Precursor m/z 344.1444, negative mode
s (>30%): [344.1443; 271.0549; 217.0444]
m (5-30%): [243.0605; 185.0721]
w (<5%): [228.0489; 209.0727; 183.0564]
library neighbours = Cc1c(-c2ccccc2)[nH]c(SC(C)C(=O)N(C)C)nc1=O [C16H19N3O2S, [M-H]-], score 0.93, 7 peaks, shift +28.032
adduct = [M-H]-
neutral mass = 345.1511
formula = C18H23N3O2S
groups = amide, thioether, benzene ring, pyrimidine
smiles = Cc1c(-c2ccccc2)[nH]c(SC(C)C(=O)N(C)C(C)C)nc1=O
instrument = Bruker timsTOF Pro 2
collision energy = stepped 20/40/60 eV
ccs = 189.4
